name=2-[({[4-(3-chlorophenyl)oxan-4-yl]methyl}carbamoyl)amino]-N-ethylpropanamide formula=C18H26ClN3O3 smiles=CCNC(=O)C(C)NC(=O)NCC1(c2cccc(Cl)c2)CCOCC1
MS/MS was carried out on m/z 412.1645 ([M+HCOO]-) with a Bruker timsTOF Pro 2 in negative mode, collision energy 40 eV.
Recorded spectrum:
[98.0594,5] C5H8NO-
[115.0879,100] C5H11N2O-
[141.0661,15] C6H9N2O2-
[195.0579,7] C11H12ClO-
Collision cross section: 197.0
